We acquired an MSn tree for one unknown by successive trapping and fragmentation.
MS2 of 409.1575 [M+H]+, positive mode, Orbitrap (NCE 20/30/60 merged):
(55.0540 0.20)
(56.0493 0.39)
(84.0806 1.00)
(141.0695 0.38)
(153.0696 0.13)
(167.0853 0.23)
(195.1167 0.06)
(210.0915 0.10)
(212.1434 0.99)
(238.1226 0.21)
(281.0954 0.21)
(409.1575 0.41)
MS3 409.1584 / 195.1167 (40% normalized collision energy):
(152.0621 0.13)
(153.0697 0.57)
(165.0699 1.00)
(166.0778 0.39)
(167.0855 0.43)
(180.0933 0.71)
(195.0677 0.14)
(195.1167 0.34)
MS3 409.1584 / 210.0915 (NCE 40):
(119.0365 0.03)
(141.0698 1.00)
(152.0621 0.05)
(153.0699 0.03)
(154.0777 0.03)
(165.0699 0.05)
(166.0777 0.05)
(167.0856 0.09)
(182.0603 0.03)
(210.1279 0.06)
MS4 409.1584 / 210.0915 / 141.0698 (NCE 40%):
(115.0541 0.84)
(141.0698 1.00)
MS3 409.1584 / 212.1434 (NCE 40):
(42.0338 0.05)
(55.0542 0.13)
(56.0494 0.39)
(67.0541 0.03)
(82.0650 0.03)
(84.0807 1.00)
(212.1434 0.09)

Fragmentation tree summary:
C23H25N2O3S+, minus C8H10N2O3S gives C15H15+
C23H25N2O3S+, minus C9H13NO2S gives C14H12NO+, minus C3H3NO gives C11H9+
C23H25N2O3S+, minus C8H7NO3S gives C15H18N+
- Anyone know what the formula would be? C23H24N2O3S
- Give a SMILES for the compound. CS(=O)(=O)c1cccc(NC(=O)N2CCC(c3cccc4ccccc34)CC2)c1
